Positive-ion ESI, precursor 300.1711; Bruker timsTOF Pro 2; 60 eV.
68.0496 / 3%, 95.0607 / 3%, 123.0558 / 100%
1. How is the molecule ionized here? [M+H]+
2. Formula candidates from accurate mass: C10H21N9S (-0.8 ppm), C17H21N3O2 (+1.5 ppm), C14H22FN3O3 (-2.3 ppm), C12H22ClN7 (+4.4 ppm), C14H25N3O2S (-9.8 ppm); 23 CHNOPSFCl formulas within 10 ppm
3. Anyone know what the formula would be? C17H21N3O2
4. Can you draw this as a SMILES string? COc1ccc2c(c1)CCN(C(=O)c1nn(C)cc1C)CC2
